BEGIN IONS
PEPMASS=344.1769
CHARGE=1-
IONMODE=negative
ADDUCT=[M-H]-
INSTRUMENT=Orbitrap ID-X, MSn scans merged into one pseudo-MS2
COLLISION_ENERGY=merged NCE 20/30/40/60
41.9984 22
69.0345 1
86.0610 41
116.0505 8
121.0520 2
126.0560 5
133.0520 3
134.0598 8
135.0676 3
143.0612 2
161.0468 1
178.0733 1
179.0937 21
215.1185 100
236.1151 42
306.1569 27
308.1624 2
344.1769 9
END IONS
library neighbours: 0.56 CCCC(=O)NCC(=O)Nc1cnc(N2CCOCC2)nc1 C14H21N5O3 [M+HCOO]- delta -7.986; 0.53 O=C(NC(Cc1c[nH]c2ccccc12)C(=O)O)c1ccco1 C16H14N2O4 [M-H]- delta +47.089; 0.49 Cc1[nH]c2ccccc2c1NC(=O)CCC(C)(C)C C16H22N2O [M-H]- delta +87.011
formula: C22H23N3O
precursor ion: C22H22N3O-
rdbe: 13
smiles: CCCC(=O)N(Cc1cccc2[nH]ccc12)Cc1cccc2[nH]ccc12
